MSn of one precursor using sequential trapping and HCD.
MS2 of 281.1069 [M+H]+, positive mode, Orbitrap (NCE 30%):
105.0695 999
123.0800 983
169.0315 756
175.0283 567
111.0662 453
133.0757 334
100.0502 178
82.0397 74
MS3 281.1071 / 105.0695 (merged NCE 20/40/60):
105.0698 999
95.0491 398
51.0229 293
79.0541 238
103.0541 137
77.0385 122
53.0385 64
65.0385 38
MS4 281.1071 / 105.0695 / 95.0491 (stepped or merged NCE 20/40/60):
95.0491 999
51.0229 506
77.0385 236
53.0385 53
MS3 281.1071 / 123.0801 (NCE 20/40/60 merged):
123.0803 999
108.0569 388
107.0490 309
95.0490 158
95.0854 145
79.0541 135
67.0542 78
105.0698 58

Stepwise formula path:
C12H17N4O2S+, minus C4H8N4O2S gives C8H9+
1. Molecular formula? C12H16N4O2S
2. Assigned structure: S(=O)(=O)(c1ccc(C)cc1C)N(C)Cc1ncn[nH]1
